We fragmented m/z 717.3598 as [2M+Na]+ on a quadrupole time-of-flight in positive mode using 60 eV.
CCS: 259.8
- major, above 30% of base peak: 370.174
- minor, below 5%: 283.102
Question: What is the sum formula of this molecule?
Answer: C18H25N3O4
Question: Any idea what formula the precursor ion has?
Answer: C36H50N6NaO8+
Question: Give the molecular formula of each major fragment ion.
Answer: 370.174 C18H25N3NaO4+
